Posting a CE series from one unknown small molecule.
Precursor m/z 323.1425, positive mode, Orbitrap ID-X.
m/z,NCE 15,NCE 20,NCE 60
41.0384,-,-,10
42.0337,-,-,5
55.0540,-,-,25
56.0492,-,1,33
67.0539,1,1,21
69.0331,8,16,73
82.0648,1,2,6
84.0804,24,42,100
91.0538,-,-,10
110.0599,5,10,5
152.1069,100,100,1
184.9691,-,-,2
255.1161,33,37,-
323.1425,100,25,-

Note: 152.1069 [C9H14NO+] is the top peak at low CE, replaced by 84.0804 [C5H10N+] once the energy is high.
Adduct	[M+H]+
Fragments	255.1161 C12H19N2O2S+, 152.1069 C9H14NO+, 110.0599 C6H8NO+, 91.0538 C7H7+, 84.0804 C5H10N+, 69.0331 C4H5O+, 67.0539 C5H7+, 56.0492 C3H6N+
Formula	C16H22N2O3S
Smiles	Cc1ccccc1S(=O)(=O)NC1CCN(C(=O)C2CC2)CC1
